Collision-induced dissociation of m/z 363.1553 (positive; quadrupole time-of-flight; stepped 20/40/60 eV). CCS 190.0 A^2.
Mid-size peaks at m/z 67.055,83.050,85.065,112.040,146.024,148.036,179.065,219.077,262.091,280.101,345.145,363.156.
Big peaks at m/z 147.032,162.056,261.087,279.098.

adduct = [M+H]+
formula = C18H22N2O6
groups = carboxylic acid, amide, methoxy, nitrile, benzene ring
name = 3-[2-(4-cyano-2-methoxyphenoxy)-N-(oxan-4-yl)acetamido]propanoic acid
smiles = COc1cc(C#N)ccc1OCC(=O)N(CCC(=O)O)C1CCOCC1
